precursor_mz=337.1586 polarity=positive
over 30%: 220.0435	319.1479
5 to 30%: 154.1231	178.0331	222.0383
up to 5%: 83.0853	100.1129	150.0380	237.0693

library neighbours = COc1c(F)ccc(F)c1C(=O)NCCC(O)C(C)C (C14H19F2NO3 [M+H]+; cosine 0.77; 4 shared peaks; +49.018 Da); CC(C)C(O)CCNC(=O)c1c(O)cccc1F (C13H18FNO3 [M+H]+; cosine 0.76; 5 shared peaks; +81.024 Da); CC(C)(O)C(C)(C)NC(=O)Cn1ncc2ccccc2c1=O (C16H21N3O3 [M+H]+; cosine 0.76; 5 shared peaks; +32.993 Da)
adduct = [M+H]+
formula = C17H24N2O3S
fragments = 319.1479 C17H23N2O2S+, 220.0435 C11H10NO2S+, 154.1231 C9H16NO+
name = N-(2-hydroxy-2,3-dimethylbutyl)-3-(3-oxo-3,4-dihydro-2H-1,4-benzothiazin-4-yl)propanamide
smiles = CC(C)C(C)(O)CNC(=O)CCN1C(=O)CSc2ccccc21
instrument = Bruker timsTOF Pro 2
collision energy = 20 eV
ccs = 180.8
